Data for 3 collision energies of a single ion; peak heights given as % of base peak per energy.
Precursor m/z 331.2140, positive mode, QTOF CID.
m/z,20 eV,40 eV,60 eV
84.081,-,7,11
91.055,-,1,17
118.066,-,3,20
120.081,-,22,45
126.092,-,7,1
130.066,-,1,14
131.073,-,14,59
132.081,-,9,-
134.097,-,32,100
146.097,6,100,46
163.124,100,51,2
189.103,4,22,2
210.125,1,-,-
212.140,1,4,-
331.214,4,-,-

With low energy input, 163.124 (C10H15N2+) is the prominent product ion; with high energy input, 134.097 (C9H12N+) is.
What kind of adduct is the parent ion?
[M+H]+
Main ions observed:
189.103 C11H13N2O+, 163.124 C10H15N2+, 146.097 C10H12N+, 134.097 C9H12N+, 131.073 C9H9N+, 130.066 C9H8N+, 120.081 C8H10N+, 118.066 C8H8N+
Which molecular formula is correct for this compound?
C18H26N4O2
Connectivity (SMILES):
CC(=O)N1CCC(NC(=O)N2CCN(C)c3ccccc3C2)CC1
